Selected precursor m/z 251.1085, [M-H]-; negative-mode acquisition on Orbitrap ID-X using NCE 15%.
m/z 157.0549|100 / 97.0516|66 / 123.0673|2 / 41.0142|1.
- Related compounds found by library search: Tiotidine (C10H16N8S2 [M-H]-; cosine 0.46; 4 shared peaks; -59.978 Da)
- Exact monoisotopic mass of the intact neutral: 252.1157
- Assigned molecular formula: C10H16N6S
- Fragment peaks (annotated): 157.0549 C5H9N4S-, 97.0516 C3H5N4-
- Structural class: Azoles / Imidazoles
- Substance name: cimetidine
- Predicted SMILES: CN=C(NC#N)NCCSCc1nc[nH]c1C
